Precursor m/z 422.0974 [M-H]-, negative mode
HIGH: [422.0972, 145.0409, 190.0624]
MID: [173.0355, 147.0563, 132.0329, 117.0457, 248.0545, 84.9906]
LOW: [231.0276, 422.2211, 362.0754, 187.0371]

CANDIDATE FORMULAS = C25H14F5N (+0.1 ppm), C19H16F3N3O5 (+1.1 ppm), C16H29Cl2F2NOS2 (+2.6 ppm); 218 CHNOPSFCl formulas within 10 ppm
FORMULA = C19H16F3N3O5
NAME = 3-[2-(2-oxo-2,3-dihydro-1H-1,3-benzodiazol-1-yl)acetamido]-3-[4-(trifluoromethoxy)phenyl]propanoic acid
SMILES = O=C(O)CC(NC(=O)Cn1c(=O)[nH]c2ccccc21)c1ccc(OC(F)(F)F)cc1
INSTRUMENT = Bruker timsTOF Pro 2
COLLISION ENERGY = 20/40/60 eV combined
CCS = 190.7
